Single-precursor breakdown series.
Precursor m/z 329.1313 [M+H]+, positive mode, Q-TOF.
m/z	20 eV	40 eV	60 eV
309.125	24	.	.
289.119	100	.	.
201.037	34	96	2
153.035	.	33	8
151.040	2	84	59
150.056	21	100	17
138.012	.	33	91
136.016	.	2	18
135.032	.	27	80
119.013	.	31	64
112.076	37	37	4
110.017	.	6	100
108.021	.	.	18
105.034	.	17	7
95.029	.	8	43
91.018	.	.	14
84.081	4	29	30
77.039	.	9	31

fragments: 309.125 C15H18FN2O4+, 289.119 C15H17N2O4+, 201.037 C9H7F2O3+, 135.032 C7H5NO2+, 119.013 C7H3O2+, 112.076 C6H10NO+, 108.021 C6H4O2+, 105.034 C7H5O+
formula: C15H18F2N2O4
smiles: COc1cccc(C(=O)NC2CCCCNC2=O)c1OC(F)F
name: 2-(difluoromethoxy)-3-methoxy-N-(2-oxoazepan-3-yl)benzamide
